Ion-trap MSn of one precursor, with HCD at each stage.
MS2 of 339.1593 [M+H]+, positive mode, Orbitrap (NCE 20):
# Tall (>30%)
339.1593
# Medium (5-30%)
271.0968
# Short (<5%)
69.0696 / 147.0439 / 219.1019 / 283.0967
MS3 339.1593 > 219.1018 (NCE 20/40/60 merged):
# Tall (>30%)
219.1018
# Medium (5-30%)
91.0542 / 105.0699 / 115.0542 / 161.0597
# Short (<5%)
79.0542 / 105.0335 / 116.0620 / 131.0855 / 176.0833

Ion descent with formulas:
C21H23O4+ -(C8H8O)-> C13H15O3+
Which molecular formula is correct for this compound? C21H22O4. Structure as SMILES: COc1cc2c(cc1CC=C(C)C)C(=O)CC(c1ccc(O)cc1)O2. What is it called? Bavachinin. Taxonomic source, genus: Cullen.
